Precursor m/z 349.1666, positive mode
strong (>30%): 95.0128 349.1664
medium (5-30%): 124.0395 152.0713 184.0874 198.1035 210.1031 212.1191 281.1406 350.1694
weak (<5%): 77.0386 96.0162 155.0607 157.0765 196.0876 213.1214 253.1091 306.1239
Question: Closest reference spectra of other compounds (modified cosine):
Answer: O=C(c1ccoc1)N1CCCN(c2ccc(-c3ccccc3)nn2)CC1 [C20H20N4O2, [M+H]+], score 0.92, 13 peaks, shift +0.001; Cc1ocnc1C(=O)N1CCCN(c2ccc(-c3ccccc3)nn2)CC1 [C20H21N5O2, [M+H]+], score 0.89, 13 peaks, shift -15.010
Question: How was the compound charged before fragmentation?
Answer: [M+H]+
Question: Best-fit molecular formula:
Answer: C20H20N4O2
Question: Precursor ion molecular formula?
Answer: C20H21N4O2+
Question: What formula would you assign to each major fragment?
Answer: 281.1406 C16H17N4O+; 212.1191 C13H14N3+; 184.0874 C11H10N3+; 152.0713 C8H10NO2+; 95.0128 C5H3O2+
Question: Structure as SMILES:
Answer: O=C(c1ccco1)N1CCCN(c2ccc(-c3ccccc3)nn2)CC1
Question: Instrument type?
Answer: Bruker timsTOF Pro 2
Question: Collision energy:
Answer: 20/40/60 eV combined
Question: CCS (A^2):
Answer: 179.2
